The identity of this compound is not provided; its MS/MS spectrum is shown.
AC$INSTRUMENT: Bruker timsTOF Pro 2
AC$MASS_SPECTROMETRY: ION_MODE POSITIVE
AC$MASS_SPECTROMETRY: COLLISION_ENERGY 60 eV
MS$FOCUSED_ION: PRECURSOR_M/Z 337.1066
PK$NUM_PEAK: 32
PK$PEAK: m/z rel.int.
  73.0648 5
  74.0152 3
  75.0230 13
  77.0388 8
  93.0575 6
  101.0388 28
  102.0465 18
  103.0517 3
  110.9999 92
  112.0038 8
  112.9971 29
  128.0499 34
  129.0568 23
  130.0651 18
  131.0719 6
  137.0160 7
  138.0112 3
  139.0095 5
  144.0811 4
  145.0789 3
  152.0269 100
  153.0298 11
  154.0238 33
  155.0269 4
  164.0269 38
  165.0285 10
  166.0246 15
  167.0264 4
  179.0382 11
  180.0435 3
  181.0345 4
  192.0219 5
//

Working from [M+H]+: M = 337.1066 - 1.0073 = 336.0993 Da.
Q: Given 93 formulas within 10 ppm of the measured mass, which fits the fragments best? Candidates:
C15H17ClN4O3 +1.2 ppm, 73%
C11H18FN4O5P -1.7 ppm, 67%
C13H19ClF2N4S +1.9 ppm, 74%
Rather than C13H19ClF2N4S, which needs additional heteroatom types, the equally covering C15H17ClN4O3 is selected (+1.2 ppm, RDBE 9).
Product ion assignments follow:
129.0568 C6H9O3+, loss of C9H9ClN4
110.9999 C6H4Cl+, loss of C9H14N4O3
77.0388 C6H5+, loss of C9H13ClN4O3; phenyl
75.0230 C6H3+, loss of C9H15ClN4O3
73.0648 C4H9O+, loss of C11H9ClN4O2
Putative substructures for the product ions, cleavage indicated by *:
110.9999 *c1cccc(Cl)c1
77.0388 *c1cccc(*)c1
75.0230 *c1cccc(*)c1
73.0648 *C(=O)C(*)(C)C
Match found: C15H17ClN4O3 / COC(=O)C(C)(C)NC(=O)c1nnn(-c2cccc(Cl)c2)c1C
